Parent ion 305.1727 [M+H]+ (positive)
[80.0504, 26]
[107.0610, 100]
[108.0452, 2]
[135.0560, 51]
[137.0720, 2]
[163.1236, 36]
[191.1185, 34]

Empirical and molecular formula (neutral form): C14H20N6O2. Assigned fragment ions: 191.1185 C11H15N2O+, 163.1236 C10H15N2+, 135.0560 C7H7N2O+, 107.0610 C6H7N2+. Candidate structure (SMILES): COc1nc(NC(=O)c2cnn(CC(C)C)c2C2CC2)n[nH]1. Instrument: Bruker timsTOF Pro 2. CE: 40 eV. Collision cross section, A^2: 175.7.
